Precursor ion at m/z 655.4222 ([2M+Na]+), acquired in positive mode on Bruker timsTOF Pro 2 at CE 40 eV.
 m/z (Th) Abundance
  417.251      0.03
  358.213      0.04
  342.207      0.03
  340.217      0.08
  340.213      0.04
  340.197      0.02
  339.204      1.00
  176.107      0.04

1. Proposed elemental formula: C19H28N2O2
2. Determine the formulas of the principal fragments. 339.204 C19H28N2NaO2+; 176.107 C11H14NO+
3. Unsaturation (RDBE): 7
4. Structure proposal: CCCN(CC(=O)N(C)C)C(=O)Cc1ccc2c(c1)CCCC2
